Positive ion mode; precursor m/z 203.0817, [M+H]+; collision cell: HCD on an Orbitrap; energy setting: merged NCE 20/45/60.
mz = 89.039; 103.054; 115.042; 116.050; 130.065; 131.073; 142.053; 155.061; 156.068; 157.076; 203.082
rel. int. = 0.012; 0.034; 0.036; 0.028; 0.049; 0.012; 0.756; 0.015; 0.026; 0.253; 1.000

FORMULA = C11H10N2O2
SMILES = Cn1cc(-c2ccccc2)nc1C(=O)O
